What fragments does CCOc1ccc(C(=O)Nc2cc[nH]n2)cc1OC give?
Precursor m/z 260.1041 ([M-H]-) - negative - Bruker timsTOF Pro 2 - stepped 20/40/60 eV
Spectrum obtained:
105.022	10
107.014	11
108.021	69
144.057	16
216.042	75
230.057	14
231.065	100
260.104	89
Ion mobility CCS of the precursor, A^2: 164.2
